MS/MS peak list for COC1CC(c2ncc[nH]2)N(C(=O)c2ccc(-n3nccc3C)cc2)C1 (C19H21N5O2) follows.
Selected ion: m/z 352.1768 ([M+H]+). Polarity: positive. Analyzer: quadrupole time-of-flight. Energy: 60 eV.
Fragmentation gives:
high, above 30% of base peak: 116.0496, 185.0712, 157.0762, 119.0607, 130.0654
mid, 5-30%: 156.0681, 142.0529
